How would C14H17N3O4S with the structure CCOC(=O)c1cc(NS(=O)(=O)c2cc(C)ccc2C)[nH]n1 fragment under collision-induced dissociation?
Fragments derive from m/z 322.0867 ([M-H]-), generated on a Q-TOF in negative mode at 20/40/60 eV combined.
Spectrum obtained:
63.963 | 6%; 105.072 | 18%; 121.066 | 2%;
169.033 | 89%; 209.039 | 4%; 322.087 | 100%
